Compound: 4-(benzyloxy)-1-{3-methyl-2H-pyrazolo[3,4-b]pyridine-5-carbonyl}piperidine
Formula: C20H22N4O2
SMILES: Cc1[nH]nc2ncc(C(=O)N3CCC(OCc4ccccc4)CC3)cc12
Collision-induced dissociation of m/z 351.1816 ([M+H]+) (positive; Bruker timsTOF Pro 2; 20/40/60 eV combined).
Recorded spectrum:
#m/z (Th)|rel. int.|Annotation
77.039|3|C6H5+
82.065|4|C5H8N+
84.081|2|C5H10N+
91.054|11|C7H7+
93.045|2|
105.045|2|
106.065|4|C7H8N+
132.056|23|C7H6N3+
134.072|8|C7H8N3+
162.067|91|C8H8N3O+
190.123|6|C12H16NO+
351.181|100|C20H23N4O2+
